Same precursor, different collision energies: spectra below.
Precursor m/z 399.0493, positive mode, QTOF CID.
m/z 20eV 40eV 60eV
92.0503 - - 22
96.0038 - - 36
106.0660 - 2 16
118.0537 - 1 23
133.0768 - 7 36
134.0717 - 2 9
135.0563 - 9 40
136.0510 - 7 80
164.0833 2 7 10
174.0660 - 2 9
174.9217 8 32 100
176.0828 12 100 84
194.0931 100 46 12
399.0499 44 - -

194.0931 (C9H12N3O2+) is most intense at low collision energy but is overtaken by 174.9217 (C5H4BrS+) at high collision energy.
{"adduct": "[M+H]+", "formula": "C15H19BrN4O2S", "smiles": "CN(Cc1ccc(Br)s1)C(=O)Nc1cc(C2CCCO2)nn1C"}
